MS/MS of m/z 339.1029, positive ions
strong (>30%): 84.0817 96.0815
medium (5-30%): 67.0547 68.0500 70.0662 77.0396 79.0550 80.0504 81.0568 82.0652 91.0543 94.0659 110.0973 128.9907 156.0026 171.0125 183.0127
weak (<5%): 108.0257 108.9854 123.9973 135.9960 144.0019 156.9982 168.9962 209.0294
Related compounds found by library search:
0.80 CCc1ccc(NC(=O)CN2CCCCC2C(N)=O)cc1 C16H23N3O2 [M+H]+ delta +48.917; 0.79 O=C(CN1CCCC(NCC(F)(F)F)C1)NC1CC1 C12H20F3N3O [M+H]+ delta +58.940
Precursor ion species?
[M+H]+
Give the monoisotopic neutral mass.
338.0946
Which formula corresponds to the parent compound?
C15H16ClFN4O2
Resolved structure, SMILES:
O=C1C(N)CCCCN1Cc1nc(-c2cccc(Cl)c2F)no1
Instrument:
Bruker timsTOF Pro 2
CE:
60 eV
Collision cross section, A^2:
179.8
